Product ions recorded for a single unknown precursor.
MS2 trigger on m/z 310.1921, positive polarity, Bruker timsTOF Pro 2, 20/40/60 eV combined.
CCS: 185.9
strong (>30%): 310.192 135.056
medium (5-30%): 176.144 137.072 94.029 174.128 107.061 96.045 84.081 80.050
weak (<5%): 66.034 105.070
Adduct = [M+H]+
Formula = C19H23N3O
Groups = amide; benzene ring; piperidine; pyrimidine
Smiles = Cc1ccc(C2CCN(C(=O)c3cnc(C)nc3C)CC2)cc1
Name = 2,4-dimethyl-5-[4-(4-methylphenyl)piperidine-1-carbonyl]pyrimidine
